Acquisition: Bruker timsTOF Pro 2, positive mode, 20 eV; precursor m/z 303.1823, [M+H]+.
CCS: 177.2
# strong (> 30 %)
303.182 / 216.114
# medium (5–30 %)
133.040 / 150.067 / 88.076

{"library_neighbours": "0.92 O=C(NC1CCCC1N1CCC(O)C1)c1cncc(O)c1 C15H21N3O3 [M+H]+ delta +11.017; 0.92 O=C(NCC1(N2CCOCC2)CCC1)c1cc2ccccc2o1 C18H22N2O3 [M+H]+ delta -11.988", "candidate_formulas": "C16H22N4O2 (+2.5 ppm), C14H27N2O3P (-3.0 ppm), C11H22F4N4O (+6.8 ppm), C11H20F2N8 (-9.5 ppm); 16 CHNOPSFCl formulas within 10 ppm", "formula": "C16H22N4O2", "precursor_ion": "C16H23N4O2+", "fragments": "216.114 C12H14N3O+; 150.067 C7H8N3O+; 133.040 C7H5N2O+; 88.076 C4H10NO+", "smiles": "Cn1c(C#N)ccc1C(=O)NC1CCCC1N1CCC(O)C1"}
